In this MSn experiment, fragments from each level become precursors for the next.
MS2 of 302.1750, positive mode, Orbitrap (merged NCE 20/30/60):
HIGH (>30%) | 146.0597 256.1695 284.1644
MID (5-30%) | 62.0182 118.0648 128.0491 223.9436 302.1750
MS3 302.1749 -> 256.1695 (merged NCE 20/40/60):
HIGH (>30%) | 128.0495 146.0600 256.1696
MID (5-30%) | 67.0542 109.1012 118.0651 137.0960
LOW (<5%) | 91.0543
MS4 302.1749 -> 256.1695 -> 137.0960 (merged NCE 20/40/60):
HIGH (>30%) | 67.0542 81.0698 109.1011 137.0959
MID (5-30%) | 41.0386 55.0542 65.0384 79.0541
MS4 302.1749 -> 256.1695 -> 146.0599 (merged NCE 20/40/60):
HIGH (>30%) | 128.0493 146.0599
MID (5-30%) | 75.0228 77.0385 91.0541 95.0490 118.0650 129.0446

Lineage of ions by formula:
C18H24NO3+ -(CH2O2)-> C17H22NO+ -(C8H9N)-> C9H13O+
C18H24NO3+ -(CH2O2)-> C17H22NO+ -(C8H14)-> C9H8NO+
{"adduct": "[M+H]+", "formula": "C18H23NO3", "class": "Organoheterocyclic compounds > Indoles and derivatives", "smiles": "CC1(C(=O)O)CCC(C(=O)N2CCc3ccccc32)C1(C)C"}
